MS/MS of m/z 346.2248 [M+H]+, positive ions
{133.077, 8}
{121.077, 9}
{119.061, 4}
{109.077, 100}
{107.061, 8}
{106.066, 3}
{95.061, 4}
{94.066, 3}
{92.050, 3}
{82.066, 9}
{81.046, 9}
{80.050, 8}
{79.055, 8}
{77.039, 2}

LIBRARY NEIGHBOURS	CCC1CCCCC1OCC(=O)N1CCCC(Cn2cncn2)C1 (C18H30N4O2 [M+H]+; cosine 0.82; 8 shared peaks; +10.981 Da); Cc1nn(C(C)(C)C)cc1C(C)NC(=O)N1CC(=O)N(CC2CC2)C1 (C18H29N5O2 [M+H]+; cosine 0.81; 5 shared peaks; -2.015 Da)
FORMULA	C18H27N5O2
GROUPS	amide; alcohol; pyrrolidine; pyrazole
SMILES	Cc1cc(C)n(CC(=O)N2CC(CO)C(c3cnn(C(C)C)c3)C2)n1
INSTRUMENT	Bruker timsTOF Pro 2
COLLISION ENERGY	60 eV
CCS	193.9
